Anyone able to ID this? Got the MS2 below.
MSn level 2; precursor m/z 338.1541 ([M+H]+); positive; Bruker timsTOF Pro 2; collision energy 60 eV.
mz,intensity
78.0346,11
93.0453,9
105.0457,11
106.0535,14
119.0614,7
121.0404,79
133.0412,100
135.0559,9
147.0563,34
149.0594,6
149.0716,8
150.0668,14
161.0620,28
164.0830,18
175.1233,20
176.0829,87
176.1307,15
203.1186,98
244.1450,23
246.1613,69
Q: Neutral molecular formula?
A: C16H23N3O3S
Q: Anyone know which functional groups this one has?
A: amide; aniline nitrogen; pyridine
Q: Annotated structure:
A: O=C(NC1CCS(=O)(=O)C1)c1ccc(N2CCCCCC2)nc1
